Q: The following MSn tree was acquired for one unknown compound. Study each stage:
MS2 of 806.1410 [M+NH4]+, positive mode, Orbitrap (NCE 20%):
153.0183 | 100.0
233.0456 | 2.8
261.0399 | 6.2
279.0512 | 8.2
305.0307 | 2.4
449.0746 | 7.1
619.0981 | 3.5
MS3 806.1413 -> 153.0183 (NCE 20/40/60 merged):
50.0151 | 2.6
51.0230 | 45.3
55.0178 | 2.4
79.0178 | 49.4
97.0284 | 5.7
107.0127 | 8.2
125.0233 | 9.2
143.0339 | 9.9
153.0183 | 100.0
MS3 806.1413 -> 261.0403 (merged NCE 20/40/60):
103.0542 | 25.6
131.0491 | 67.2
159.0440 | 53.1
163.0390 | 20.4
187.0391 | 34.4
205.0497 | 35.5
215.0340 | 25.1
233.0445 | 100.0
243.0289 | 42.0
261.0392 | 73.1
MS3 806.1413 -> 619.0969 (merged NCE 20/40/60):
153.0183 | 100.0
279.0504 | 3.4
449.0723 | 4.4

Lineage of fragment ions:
C34H32NO22+ -(C27H27NO18)-> C7H5O4+
Anyone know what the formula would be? C34H28O22. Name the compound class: Phenylpropanoids and polyketides > Tannins. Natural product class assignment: Shikimates and Phenylpropanoids; Phenolic acids (C6-C1); Gallotannins. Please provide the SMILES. O=C(OCC1OC(OC(=O)c2cc(O)c(O)c(O)c2)C(OC(=O)c2cc(O)c(O)c(O)c2)C(O)C1OC(=O)c1cc(O)c(O)c(O)c1)c1cc(O)c(O)c(O)c1. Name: 1,2,4,6-tetragalloylglucose.
